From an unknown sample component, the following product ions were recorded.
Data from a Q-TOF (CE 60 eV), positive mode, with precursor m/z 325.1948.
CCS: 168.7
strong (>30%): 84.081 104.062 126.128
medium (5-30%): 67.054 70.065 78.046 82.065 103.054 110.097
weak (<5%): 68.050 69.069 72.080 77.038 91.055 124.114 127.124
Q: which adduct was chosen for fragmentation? [M+H]+
Empirical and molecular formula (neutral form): C17H28N2O2S
Resolved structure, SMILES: CC(C)N1CCC(NCc2ccc(CS(C)(=O)=O)cc2)CC1
